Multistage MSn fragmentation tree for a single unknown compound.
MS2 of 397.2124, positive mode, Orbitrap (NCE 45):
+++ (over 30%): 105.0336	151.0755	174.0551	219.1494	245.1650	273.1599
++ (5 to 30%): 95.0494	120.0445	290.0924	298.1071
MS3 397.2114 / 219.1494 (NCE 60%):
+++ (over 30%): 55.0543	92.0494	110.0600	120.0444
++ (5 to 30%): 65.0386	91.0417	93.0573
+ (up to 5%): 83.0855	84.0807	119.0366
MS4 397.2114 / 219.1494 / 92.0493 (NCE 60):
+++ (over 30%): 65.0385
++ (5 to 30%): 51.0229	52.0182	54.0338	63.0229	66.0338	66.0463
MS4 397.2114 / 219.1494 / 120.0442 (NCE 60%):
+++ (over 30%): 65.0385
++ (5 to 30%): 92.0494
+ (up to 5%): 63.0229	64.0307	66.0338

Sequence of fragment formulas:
C23H29N2O4+, minus C10H10O3 gives C13H19N2O+, minus C7H13NO gives C6H6N+
C23H29N2O4+, minus C10H10O3 gives C13H19N2O+, minus C6H13N gives C7H6NO+
Adduct	[M+H]+
Formula	C23H28N2O4
Smiles	COc1ccccc1OC(C)C(=O)Nc1cccc(C(=O)N2CCC(C)CC2)c1
